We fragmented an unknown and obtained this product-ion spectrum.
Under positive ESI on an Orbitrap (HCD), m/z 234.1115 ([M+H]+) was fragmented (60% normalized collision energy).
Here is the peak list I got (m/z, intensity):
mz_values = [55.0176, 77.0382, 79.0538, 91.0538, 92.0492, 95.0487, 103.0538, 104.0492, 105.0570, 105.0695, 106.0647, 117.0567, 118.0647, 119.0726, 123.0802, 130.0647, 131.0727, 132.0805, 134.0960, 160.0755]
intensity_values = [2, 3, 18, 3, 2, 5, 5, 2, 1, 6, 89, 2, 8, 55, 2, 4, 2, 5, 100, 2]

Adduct [M+H]+ -> M = 234.1115 - 1.0073 = 233.1042 Da
Formula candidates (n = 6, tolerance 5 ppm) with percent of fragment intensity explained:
C7H16N5O2P +0.3 ppm, 97%
C6H12FN7O2 +2.5 ppm, 99%
C11H17F2NS -3.2 ppm, 88%
C13H15NO3 -4.2 ppm, 100%
best_formula=C13H15NO3 ppm_error=-4.2 rdbe=7
The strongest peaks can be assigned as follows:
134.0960 C9H12N+, loss of C4H4O3
119.0726 C8H9N+, loss of C5H7O3
118.0647 C8H8N+, loss of C5H8O3
106.0647 C7H8N+, loss of C6H8O3
79.0538 C6H7+, loss of C7H9NO3
With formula C13H15NO3, the structure that explains the spectrum is CCc1ccccc1N1CC(C(=O)O)CC1=O.
